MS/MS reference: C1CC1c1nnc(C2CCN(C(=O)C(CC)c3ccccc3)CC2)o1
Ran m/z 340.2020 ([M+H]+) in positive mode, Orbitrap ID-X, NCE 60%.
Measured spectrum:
strong (>30%): 91.0538 [C7H7+]
medium (5-30%): 56.0492 [C3H6N+] 84.0804 [C5H10N+] 109.0756 [C6H9N2+] 119.0852 [C9H11+] 194.1286 [C10H16N3O+]
weak (<5%): 80.0491 [C5H6N+] 82.0647 [C5H8N+] 110.0597 [C6H8NO+] 127.0862
